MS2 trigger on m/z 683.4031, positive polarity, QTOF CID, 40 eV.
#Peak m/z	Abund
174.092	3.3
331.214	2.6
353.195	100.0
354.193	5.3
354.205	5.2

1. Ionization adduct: [2M+Na]+
2. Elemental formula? C18H26N4O2
3. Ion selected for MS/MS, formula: C36H52N8NaO4+
4. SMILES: CCn1nc(C)c(CNC(=O)NCCc2ccccc2OC)c1C
5. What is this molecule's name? 3-[(1-ethyl-3,5-dimethyl-1H-pyrazol-4-yl)methyl]-1-[2-(2-methoxyphenyl)ethyl]urea
